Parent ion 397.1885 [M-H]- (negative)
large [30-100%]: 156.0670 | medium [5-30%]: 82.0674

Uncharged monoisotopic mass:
398.1954
Top-ranked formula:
C21H26N4O4
Elemental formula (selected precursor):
C21H25N4O4-
SMILES:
CC(C)c1nn(-c2ccccc2)cc1CNC(=O)N1CC2COCC2(C(=O)O)C1
Instrument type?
Bruker timsTOF Pro 2
Collision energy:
60 eV
CCS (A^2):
197.1
